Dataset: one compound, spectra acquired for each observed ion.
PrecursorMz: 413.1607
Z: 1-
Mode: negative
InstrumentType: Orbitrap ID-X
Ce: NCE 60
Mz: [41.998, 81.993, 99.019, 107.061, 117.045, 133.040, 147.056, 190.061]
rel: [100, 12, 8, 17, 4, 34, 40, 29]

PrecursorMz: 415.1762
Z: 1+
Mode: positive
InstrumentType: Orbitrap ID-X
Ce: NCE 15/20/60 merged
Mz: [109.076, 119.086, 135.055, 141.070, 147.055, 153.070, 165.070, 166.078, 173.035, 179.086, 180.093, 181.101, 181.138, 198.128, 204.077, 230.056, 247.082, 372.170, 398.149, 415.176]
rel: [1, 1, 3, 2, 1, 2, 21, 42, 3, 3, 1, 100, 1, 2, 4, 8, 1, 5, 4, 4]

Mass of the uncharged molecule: 414.1680 from 413.1607 as [M-H]-; 414.1689 from 415.1762 as [M+H]+.
Determine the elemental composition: C24H22N4O3
Which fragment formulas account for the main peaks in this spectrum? from the [M-H]- precursor, 190.061 C9H8N3O2-; 147.056 C8H7N2O-; 133.040 C7H5N2O-; 107.061 C6H7N2-; 41.998 CNO-
Putative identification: 1-[3-(2,5-dioxoimidazolidin-1-yl)phenyl]-3-({4'-methyl-[1,1'-biphenyl]-3-yl}methyl)urea
Q: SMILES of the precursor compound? Cc1ccc(-c2cccc(CNC(=O)Nc3cccc(N4C(=O)CNC4=O)c3)c2)cc1
